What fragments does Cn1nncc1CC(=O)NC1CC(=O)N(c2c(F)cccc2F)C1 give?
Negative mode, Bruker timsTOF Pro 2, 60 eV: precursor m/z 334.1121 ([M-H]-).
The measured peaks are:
81.033:11[C5H5O-] 94.041:100[C4H4N3-] 96.056:64[C4H6N3-] 122.035:3[C5H4N3O-] 128.031:9[C6H4F2N-] 150.036:8[C8H5FNO-]
CCS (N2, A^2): 180.3
